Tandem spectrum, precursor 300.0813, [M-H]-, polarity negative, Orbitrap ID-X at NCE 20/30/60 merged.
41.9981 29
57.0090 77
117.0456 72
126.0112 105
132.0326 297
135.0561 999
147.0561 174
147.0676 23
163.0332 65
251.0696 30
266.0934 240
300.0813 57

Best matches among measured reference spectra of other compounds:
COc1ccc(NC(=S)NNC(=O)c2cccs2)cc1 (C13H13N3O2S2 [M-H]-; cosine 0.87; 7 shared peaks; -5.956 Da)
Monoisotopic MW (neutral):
301.0885
Formula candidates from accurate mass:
C15H15N3O2S (+0.3 ppm), C13H9F2N7 (-0.6 ppm), C13H17FNO4P (+2.2 ppm), C12H19ClF3NS (+2.3 ppm), C10H15F4N3OS (+4.6 ppm); 20 CHNOPSFCl formulas within 5 ppm
Which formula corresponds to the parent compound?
C15H15N3O2S
Label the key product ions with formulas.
135.0561 C7H7N2O-; 117.0456 C7H5N2-; 57.0090 CHN2O-
Key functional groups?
amide, methoxy, aniline nitrogen, benzene ring
What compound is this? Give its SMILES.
N(NC(=S)Nc1ccccc1OC)C(=O)c1ccccc1
